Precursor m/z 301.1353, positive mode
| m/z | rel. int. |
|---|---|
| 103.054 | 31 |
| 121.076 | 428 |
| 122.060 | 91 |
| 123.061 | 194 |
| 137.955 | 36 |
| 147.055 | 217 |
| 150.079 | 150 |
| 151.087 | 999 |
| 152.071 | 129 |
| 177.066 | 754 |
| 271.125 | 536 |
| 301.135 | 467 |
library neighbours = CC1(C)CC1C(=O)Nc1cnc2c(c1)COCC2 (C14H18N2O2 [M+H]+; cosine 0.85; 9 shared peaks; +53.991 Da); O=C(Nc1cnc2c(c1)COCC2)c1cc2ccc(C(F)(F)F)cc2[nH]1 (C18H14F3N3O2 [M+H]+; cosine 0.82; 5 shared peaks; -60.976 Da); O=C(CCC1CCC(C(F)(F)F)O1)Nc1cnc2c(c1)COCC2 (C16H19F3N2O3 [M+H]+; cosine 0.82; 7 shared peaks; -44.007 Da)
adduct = [M+H]+
candidate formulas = C11H23Cl2FN4 (-1.2 ppm), C14H18F2N2O3 (-1.8 ppm), C17H17FN2O2 (+2.1 ppm), C7H18F2N8OS (-4.0 ppm); 20 CHNOPSFCl formulas within 5 ppm
formula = C17H17FN2O2
fragments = 271.125 C16H16FN2O+, 177.066 C9H9N2O2+, 151.087 C8H11N2O+, 147.055 C8H7N2O+, 121.076 C7H9N2+
groups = amide, benzene ring, pyridine, aryl fluoride
smiles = CC(C(=O)Nc1cnc2c(c1)COCC2)c1cccc(F)c1
instrument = Orbitrap ID-X
collision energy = 45% (normalized)
